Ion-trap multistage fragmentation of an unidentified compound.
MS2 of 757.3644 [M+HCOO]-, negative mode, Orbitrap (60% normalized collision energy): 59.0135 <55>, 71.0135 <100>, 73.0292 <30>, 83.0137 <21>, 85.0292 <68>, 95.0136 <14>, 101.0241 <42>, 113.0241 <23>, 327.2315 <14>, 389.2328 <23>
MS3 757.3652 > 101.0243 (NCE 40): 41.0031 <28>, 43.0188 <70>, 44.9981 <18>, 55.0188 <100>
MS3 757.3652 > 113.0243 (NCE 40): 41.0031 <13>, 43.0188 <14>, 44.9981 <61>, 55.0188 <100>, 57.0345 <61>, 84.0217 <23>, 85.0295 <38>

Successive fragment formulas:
C37H57O16- -(C33H52O13)-> C4H5O3-
C37H57O16- -(C32H52O13)-> C5H5O3-
So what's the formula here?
C36H56O14
Assign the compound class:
Steroids and steroid derivatives / Steroid lactones
Structure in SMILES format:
OCC1OC(OC2CC(O)C3(C)C(CCC4C3CCC3(C)C(C5=CC(=O)OC5)CCC43O)C2)C(O)C(O)C1OC1OC(C)C(O)C(OC)C1O
